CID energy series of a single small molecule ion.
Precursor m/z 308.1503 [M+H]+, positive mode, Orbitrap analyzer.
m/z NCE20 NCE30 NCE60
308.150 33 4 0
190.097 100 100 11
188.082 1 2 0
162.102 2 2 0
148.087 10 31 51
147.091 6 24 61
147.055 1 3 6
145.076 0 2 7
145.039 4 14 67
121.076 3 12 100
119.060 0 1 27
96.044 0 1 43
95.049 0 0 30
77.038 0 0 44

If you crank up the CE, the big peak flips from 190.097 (C10H12N3O+) to 121.076 (C7H9N2+).
Formula: C17H17N5O
Smiles: C1CN(c2ccccn2)CCN1c1nc(-c2ccccc2)no1
Name: 1-(3-PHENYL-1,2,4-OXADIAZOL-5-YL)-4-(PYRIDIN-2-YL)PIPERAZINE
